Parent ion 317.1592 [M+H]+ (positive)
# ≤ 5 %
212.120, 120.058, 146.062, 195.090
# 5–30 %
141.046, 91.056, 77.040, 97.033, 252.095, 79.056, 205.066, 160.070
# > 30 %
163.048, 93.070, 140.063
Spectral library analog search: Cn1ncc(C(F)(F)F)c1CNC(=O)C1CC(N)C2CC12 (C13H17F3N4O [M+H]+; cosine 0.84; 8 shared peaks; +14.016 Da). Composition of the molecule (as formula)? C14H19F3N4O. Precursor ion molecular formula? C14H20F3N4O+. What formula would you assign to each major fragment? 252.095 C12H12F2N3O+, 205.066 C10H8FN3O+, 163.048 C6H6F3N2+, 93.070 C7H9+. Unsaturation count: 6. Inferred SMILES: Cn1ncc(C(F)(F)F)c1CNC(=O)C1CC2CC(N)C2C1. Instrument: Bruker timsTOF Pro 2. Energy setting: 40 eV. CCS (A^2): 190.6.
